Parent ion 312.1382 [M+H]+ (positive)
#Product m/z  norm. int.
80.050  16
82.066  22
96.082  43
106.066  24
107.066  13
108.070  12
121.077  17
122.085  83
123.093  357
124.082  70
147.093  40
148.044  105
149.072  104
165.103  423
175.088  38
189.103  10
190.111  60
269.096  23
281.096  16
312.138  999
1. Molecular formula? C14H21N3O3S
2. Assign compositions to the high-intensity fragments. 165.103 C9H13N2O+; 149.072 C8H9N2O+; 148.044 C5H10NO2S+; 123.093 C7H11N2+; 122.085 C7H10N2+
3. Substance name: N-(2,6-dimethylpyridin-3-yl)-2-(4-methyl-1,1-dioxo-1lambda6-thiomorpholin-3-yl)acetamide
4. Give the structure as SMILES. Cc1ccc(NC(=O)CC2CS(=O)(=O)CCN2C)c(C)n1
5. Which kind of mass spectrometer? Bruker timsTOF Pro 2
6. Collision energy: 20/40/60 eV combined
7. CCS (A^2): 171.3
